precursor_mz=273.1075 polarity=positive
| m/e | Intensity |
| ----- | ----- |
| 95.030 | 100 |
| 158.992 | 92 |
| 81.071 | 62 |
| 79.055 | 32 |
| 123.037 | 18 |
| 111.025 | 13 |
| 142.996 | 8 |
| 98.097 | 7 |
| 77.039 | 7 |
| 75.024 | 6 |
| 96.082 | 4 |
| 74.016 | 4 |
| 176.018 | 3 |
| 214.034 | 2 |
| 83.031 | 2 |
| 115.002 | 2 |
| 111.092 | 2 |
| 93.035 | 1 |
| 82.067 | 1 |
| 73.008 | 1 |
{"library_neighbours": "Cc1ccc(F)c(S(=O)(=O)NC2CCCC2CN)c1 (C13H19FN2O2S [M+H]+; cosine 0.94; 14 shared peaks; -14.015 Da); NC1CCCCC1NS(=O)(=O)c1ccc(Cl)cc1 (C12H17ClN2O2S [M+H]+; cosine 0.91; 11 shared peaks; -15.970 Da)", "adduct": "[M+H]+", "neutral_mass": "272.0995", "candidate_formulas": "C20H13F (+0.3 ppm), C10H11F3N6 (+1.8 ppm), C12H17FN2O2S (+2.7 ppm), C10H19F2O4P (+4.9 ppm); 29 CHNOPSFCl formulas within 10 ppm", "formula": "C12H17FN2O2S", "fragments": "158.992 C6H4FO2S+, 142.996 C6H4FOS+, 98.097 C6H12N+, 95.030 C6H4F+, 81.071 C6H9+", "smiles": "NCC1CCCC1NS(=O)(=O)c1ccccc1F", "instrument": "Bruker timsTOF Pro 2", "collision_energy": "40 eV", "ccs": "160.1"}
